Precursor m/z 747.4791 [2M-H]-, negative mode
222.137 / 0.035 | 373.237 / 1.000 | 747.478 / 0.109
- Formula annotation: C19H30N6O2
- Identify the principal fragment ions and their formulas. 373.237 C19H29N6O2-; 222.137 C10H16N5O-
- Give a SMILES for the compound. CN(Cc1cc(=O)[nH]c(N)n1)C1CCN(C(=O)NCC2(C3CC3)CCC2)C1
- Instrument: Bruker timsTOF Pro 2
- Which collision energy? 20 eV
- Collision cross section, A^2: 273.8
